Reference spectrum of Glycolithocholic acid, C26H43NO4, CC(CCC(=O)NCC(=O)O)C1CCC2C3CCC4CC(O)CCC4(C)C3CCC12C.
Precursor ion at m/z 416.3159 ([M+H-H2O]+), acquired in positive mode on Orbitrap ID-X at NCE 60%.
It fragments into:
- INTENSE: 55.0544, 67.0543, 76.0393, 79.0544, 81.0699, 93.0699, 95.0855, 105.0701, 107.0856, 109.1014, 119.0859, 121.1015, 133.1017, 135.1173, 147.1172, 149.1327, 159.1175, 161.1331
- MODERATE: 145.1017
